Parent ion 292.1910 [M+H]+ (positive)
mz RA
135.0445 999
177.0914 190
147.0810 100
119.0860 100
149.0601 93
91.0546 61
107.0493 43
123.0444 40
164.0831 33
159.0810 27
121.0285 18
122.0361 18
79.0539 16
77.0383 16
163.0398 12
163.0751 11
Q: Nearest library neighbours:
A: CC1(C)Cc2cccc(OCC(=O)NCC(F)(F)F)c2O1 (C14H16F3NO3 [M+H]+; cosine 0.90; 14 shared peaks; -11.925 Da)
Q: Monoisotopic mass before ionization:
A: 291.1834
Q: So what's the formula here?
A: C17H25NO3
Q: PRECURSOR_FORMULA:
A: C17H26NO3+
Q: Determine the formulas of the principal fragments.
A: 177.0914 C11H13O2+, 147.0810 C10H11O+, 135.0445 C8H7O2+
Q: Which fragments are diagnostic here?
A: 91.0546 = benzyl/tropylium
Q: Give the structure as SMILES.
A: CCC(C)(C)NC(=O)COc1cccc2c1OC(C)(C)C2
Q: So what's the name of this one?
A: 2-[(2,2-dimethyl-2,3-dihydro-1-benzofuran-7-yl)oxy]-N-(2-methylbutan-2-yl)acetamide
Q: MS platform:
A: Bruker timsTOF Pro 2
Q: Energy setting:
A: 40 eV
Q: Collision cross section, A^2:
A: 173.0
